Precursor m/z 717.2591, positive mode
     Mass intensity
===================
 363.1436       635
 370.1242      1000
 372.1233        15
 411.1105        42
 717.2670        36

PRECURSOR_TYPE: [2M+Na]+. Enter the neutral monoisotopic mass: 347.1344. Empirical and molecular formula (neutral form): C16H20F3NO4. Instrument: Bruker timsTOF Pro 2. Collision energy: stepped 20/40/60 eV. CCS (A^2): 259.3.
